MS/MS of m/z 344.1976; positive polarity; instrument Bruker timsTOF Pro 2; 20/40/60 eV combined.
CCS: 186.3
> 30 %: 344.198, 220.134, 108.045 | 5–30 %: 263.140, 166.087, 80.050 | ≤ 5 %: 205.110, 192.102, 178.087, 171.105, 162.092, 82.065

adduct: [M+H]+
formula: C19H25N3O3
smiles: COc1cc(OC)cc(N2CCC(NC(=O)c3cccn3C)CC2)c1
